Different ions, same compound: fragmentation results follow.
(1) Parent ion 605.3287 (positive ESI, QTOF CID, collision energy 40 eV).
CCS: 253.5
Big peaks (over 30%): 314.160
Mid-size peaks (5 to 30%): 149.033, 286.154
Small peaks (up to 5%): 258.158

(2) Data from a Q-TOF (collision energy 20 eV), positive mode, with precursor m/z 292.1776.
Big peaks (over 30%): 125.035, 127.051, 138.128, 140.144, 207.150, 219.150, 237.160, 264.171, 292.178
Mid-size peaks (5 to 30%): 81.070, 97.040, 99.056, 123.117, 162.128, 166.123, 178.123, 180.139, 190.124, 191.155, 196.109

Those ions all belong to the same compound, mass 291.1697 from 605.3287 as [2M+Na]+; 291.1703 from 292.1776 as [M+H]+.
Anyone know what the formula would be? C14H21N5O2. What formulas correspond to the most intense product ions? from the [M+H]+ precursor, 166.123 C10H16NO+, 140.144 C9H18N+, 138.128 C9H16N+, 123.117 C9H15+, 81.070 C6H9+. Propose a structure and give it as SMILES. NC(=O)Cn1cc(C(=O)N2CCCC2C2CCCC2)nn1.
